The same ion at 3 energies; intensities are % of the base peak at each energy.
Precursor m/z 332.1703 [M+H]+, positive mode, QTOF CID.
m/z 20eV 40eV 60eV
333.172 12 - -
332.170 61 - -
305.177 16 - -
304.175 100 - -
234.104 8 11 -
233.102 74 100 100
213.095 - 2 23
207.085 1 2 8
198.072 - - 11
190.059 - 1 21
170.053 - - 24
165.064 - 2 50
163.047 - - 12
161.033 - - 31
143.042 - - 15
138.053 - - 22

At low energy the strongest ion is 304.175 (C13H21F3N5+), but at high energy 233.102 (C9H12F3N4+) outgrows it.
{"fragments": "304.175 C13H21F3N5+; 233.102 C9H12F3N4+; 213.095 C9H11F2N4+; 190.059 C7H7F3N3+; 170.053 C7H6F2N3+; 161.033 C6H4F3N2+", "formula": "C14H20F3N5O", "smiles": "CCCC1C(=O)NCCN1c1nc(N(C)C)cc(C(F)(F)F)n1"}
